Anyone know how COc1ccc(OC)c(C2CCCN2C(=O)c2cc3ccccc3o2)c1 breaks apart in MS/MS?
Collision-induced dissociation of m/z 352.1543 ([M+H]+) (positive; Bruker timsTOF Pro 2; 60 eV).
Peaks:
#m/z	Intensität
77.0387	4
89.0388	44
91.0546	10
105.0702	4
115.0548	4
116.0618	3
117.0702	4
121.0654	12
129.0702	3
133.0654	5
137.0604	3
144.0574	3
145.0291	100
145.0656	2
159.0812	3
160.0884	4
161.0605	14
175.0756	3
176.0833	4
Collision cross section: 185.2
